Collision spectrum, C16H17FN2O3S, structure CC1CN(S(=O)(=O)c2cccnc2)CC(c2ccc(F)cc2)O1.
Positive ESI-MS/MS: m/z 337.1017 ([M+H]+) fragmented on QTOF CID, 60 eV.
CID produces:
tall [over 30%]: 79.042 [C5H5N+],80.050 [C5H6N+],109.045 [C7H6F+],137.064 | medium [5 to 30%]: 67.042 [C4H5N+],68.050 [C4H6N+],78.035,95.029 [C6H4F+],95.037,96.045 [C5H6NO+],103.055 [C8H7+],122.040 [C7H5FN+],123.024 [C7H4FO+],133.046 [C9H6F+],135.049,136.056 [C8H7FN+],148.056 [C9H7FN+],150.072 [C9H9FN+],161.065,176.087 [C11H11FN+]
